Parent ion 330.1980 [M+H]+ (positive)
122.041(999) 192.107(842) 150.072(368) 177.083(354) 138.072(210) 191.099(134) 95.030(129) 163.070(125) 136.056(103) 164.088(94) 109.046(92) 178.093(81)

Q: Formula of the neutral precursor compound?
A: C19H24FN3O
Q: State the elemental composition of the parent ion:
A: C19H25FN3O+
Q: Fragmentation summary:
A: 192.107 C11H13FN2+; 191.099 C11H12FN2+; 177.083 C10H10FN2+; 150.072 C9H9FN+; 138.072 C8H9FN+; 136.056 C8H7FN+; 122.041 C7H5FN+; 95.030 C6H4F+
Q: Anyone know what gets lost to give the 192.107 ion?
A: C8H12NO
Q: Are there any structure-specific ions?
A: 109.046 = fluorobenzyl
Q: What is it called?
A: 3-{[4-(2-fluorophenyl)-2-methylpiperazin-1-yl]methyl}-4,5,6,7-tetrahydro-1,2-benzoxazole
Q: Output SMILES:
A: CC1CN(c2ccccc2F)CCN1Cc1noc2c1CCCC2
Q: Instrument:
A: Bruker timsTOF Pro 2
Q: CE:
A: 60 eV
Q: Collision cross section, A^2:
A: 183.1
